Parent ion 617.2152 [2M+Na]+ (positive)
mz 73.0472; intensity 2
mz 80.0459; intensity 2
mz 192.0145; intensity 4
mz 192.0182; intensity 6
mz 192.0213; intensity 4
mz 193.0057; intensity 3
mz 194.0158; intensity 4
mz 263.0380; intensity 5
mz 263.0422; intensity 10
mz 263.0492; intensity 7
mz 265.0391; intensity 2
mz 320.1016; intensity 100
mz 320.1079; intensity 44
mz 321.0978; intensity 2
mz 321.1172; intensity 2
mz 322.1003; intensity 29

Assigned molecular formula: C15H20ClNO3. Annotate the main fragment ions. 320.1016 C15H20ClNNaO3+; 192.0213 C10H7ClNO+; 192.0182 C8H8ClNNaO+. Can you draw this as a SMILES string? c1(Cl)cccc(CC(=O)NC(C)(C)C(C)(C)C(=O)O)c1. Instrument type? Bruker timsTOF Pro 2. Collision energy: 40 eV. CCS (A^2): 231.8.
